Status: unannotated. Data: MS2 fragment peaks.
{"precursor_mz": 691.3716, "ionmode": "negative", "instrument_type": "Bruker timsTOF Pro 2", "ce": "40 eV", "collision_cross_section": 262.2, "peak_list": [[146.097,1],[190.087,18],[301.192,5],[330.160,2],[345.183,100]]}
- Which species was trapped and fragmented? [2M-H]-
- What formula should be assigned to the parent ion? C38H51N4O8-
- Which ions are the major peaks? 345.183 C19H25N2O4-; 301.192 C18H25N2O2-; 190.087 C11H12NO2-
- What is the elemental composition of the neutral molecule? C19H26N2O4
- Predicted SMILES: C1CN(OC)CCC1CC(=O)N1CCC(CC(=O)O)c2ccccc21
- Name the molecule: 2-{1-[2-(1-methoxypiperidin-4-yl)acetyl]-1,2,3,4-tetrahydroquinolin-4-yl}acetic acid
